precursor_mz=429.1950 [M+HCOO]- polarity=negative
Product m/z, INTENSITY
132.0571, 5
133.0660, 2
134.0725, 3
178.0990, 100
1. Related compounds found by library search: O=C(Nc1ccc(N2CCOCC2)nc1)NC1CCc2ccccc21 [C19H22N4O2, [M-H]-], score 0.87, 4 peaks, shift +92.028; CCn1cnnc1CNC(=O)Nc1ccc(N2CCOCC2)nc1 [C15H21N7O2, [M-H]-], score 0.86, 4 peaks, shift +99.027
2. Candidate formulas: C21H25FN4O2 (+1.7 ppm), C21H33FOS2 (+2.9 ppm), C20H29FO6 (+5.2 ppm), C21H30F2O2S (+8.7 ppm), C10H29N10O2PS (+9.0 ppm); 68 CHNOPSFCl formulas within 10 ppm
3. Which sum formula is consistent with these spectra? C21H25FN4O2
4. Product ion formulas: 178.0990 C9H12N3O-, 134.0725 C7H8N3-, 132.0571 C7H6N3-
5. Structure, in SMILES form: O=C(Nc1ccc(N2CCOCC2)nc1)NC1(c2ccc(F)cc2)CCCC1
6. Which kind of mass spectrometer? Bruker timsTOF Pro 2
7. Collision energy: 40 eV
8. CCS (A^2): 212.4
